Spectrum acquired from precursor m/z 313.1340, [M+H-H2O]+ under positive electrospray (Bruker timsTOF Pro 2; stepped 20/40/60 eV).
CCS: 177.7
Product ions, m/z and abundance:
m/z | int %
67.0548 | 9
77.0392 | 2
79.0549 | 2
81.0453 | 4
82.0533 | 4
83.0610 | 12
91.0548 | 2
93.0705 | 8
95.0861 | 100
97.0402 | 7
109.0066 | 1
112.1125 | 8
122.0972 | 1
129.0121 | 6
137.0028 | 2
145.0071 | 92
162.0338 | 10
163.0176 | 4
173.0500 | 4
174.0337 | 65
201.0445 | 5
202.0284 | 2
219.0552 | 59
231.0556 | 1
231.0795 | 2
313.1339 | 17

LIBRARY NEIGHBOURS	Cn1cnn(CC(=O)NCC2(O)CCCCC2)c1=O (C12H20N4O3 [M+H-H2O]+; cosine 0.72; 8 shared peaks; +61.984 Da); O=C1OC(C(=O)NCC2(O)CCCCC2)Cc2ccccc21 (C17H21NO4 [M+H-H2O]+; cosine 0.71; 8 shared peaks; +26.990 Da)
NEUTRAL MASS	330.1362
FORMULA	C13H22N4O4S
FRAGMENTS	219.0552 C6H11N4O3S+, 145.0071 C4H5N2O2S+, 95.0861 C7H11+, 83.0610 C4H7N2+, 67.0548 C5H7+
SMILES	Cn1cc(S(=O)(=O)NCC(=O)NCC2(O)CCCCC2)cn1
NAME	N-[(1-hydroxycyclohexyl)methyl]-2-(1-methyl-1H-pyrazole-4-sulfonamido)acetamide
